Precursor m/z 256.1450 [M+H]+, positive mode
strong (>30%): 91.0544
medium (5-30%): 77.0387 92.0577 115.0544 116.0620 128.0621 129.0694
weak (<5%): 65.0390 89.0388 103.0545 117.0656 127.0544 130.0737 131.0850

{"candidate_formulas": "C7H19ClFN7 (+1.1 ppm), C15H17N3O (+2.2 ppm), C13H22NO2P (-4.3 ppm), C10H23FNO3P (-8.8 ppm); 11 CHNOPSFCl formulas within 10 ppm", "formula": "C15H17N3O", "precursor_ion": "C15H18N3O+", "fragments": "129.0694 C10H9+; 128.0621 C10H8+; 127.0544 C10H7+; 116.0620 C9H8+; 115.0544 C9H7+; 103.0545 C8H7+; 91.0544 C7H7+; 77.0387 C6H5+", "diagnostic_ions": "91.0544 = benzyl/tropylium; 77.0387 = phenyl", "smiles": "c1ccc(C2CCCN2c2nc(C3CC3)no2)cc1", "instrument": "Bruker timsTOF Pro 2", "collision_energy": "60 eV", "ccs": "155.3"}
